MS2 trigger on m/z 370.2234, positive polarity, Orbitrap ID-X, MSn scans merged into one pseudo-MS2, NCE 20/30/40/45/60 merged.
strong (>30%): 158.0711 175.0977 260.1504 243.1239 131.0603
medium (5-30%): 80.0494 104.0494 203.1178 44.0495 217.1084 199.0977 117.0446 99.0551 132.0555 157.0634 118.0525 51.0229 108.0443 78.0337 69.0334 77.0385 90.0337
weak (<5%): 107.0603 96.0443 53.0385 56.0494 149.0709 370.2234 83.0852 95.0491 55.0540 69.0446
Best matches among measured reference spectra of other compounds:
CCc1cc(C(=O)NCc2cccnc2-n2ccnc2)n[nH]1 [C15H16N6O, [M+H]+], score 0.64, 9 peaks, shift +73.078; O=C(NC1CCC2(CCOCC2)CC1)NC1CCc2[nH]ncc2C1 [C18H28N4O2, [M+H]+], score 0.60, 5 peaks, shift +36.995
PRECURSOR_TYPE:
[M+H]+
Predicted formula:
C20H27N5O2
Identify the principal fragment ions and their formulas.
260.1504 C13H18N5O+; 175.0977 C9H11N4+; 158.0711 C9H8N3+
Propose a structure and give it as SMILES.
CC(CC(=O)NCc1cccnc1-n1ccnc1)NC(=O)C1CCCCC1
